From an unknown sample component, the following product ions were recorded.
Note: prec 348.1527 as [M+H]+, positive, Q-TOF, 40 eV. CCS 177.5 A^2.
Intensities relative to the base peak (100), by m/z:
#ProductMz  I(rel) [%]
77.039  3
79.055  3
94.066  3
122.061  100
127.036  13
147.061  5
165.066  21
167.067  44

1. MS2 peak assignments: 167.067 C10H9F2+; 165.066 C8H9N2O2+; 147.061 C10H8F+; 127.036 C7H5F2+; 77.039 C6H5+
2. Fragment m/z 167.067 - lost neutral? C8H11N3O2
3. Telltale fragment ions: 77.039 = phenyl
4. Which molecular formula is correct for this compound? C18H19F2N3O2
5. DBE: 10
6. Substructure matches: methoxy, urea, benzene ring, pyridine, pyrrolidine, aryl fluoride
7. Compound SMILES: COc1cccc(CNC(=O)N2CCCC2c2ccc(F)c(F)c2)n1
